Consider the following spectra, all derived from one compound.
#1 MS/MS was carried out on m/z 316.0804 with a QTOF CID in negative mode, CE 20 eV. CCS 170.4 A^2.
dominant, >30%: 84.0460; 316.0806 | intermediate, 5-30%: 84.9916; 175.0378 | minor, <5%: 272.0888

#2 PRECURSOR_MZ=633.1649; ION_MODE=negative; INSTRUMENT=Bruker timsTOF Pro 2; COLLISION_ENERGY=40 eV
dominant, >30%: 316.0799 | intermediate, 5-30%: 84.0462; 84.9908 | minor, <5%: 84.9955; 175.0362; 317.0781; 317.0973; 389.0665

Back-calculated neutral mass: 317.0877 from 316.0804 as [M-H]-; 317.0861 from 633.1649 as [2M-H]-.
Based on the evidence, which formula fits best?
C14H14F3NO4
Major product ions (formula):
from the [2M-H]- precursor, 316.0799 C14H13F3NO4-, 84.9908 CF3O-, 84.0462 C4H6NO-
Structure, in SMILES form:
O=C(O)C1(C(=O)NCCc2ccccc2OC(F)(F)F)CC1
